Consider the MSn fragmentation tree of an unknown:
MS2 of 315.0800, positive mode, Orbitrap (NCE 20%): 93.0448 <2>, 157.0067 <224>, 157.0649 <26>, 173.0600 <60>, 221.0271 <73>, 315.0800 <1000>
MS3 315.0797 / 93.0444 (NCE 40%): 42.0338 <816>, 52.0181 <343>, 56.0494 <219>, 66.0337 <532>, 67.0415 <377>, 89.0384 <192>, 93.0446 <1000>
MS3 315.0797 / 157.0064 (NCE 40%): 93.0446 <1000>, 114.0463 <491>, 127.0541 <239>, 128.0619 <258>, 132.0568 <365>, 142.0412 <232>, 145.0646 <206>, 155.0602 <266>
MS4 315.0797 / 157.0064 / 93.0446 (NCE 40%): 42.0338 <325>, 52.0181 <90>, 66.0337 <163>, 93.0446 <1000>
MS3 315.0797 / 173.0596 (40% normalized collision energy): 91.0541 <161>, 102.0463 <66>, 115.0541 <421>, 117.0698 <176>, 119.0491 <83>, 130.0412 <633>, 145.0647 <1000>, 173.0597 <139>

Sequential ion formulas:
C16H15N2O3S+, minus C11H10O3S gives C5H5N2+
C16H15N2O3S+, minus C11H10O gives C5H5N2O2S+, minus O2S gives C5H5N2+
{"adduct": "[M+H]+", "formula": "C16H14N2O3S", "smiles": "c1ccc2c(OC)ccc(S(=O)(=O)Nc3ccncc3)c2c1"}
